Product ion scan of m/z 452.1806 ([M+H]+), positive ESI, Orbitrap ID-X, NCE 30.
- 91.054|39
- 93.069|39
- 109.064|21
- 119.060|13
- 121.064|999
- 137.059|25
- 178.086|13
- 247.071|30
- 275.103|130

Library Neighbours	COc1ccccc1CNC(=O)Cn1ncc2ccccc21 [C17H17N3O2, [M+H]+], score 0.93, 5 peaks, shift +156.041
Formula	C24H25N3O6
Fragments	275.103 C14H15N2O4+; 121.064 C8H9O+; 91.054 C7H7+
Diagnostic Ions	91.054 = benzyl/tropylium
Rdbe	14
Smiles	CCOC(=O)c1nn(-c2ccc(C)cc2)c(=O)cc1OCC(=O)NCc1ccccc1OC
